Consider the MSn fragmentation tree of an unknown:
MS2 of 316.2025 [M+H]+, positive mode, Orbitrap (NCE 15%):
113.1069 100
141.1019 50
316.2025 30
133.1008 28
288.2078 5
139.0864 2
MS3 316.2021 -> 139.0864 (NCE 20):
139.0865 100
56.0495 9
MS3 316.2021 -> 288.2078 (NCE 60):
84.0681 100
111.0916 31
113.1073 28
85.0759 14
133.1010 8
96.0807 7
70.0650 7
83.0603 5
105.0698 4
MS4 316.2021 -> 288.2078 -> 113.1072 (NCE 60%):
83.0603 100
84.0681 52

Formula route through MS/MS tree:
C18H26N3O2+ -(C11H15NO)-> C7H11N2O+
C18H26N3O2+ -(CO)-> C17H26N3O+ -(C11H13NO)-> C6H13N2+
{"formula": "C18H25N3O2", "smiles": "c1ccc(C)c(CCNC(=O)N2CCN(C3CC3)C(=O)C2)c1C"}
